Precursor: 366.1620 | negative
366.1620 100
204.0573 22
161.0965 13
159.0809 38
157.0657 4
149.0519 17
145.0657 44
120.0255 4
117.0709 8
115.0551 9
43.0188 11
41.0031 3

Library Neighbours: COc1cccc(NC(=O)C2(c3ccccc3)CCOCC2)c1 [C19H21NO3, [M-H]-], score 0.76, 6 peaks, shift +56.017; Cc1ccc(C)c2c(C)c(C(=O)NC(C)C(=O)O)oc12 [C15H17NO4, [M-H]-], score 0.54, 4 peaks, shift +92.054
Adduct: [M-H]-
Candidate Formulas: C21H22FN3O2 (-0.9 ppm), C23H26ClNO (-2.8 ppm), C10H24F3N5O6 (+3.8 ppm); 29 CHNOPSFCl formulas within 5 ppm
Formula: C21H22FN3O2
Fragments: 161.0965 C11H13O-, 159.0809 C11H11O-, 157.0657 C11H9O-, 149.0519 C8H6FN2-, 145.0657 C10H9O-, 117.0709 C9H9-, 115.0551 C9H7-, 43.0188 C2H3O-
Smiles: C1COCCC1(C(=O)NCc1nc2cc(F)ccc2n1C)c1ccccc1
Instrument: Orbitrap ID-X, MSn scans merged into one pseudo-MS2
Collision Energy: NCE 20/30/40/60 merged
